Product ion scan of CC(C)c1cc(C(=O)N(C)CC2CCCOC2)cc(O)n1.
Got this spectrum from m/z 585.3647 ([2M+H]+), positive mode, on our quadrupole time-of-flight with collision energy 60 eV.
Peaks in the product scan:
Tall (30-100%): [164.072 [C9H10NO2+]; 293.187 [C16H25N2O3+]]
Medium (5-30%): [207.114 [C11H15N2O2+]]
Short (0-5%): [99.081 [C6H11O+]; 138.090 [C8H12NO+]; 165.070]
Ion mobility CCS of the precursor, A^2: 236.3
